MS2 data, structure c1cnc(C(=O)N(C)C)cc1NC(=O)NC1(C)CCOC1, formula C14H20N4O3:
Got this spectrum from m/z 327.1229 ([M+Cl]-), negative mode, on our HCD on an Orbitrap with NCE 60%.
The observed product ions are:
S > 30 %: 164.083 [C8H10N3O-] | M 5–30 %: 93.046 [C5H5N2-]	149.060 | W ≤ 5 %: 136.088 [C7H10N3-]
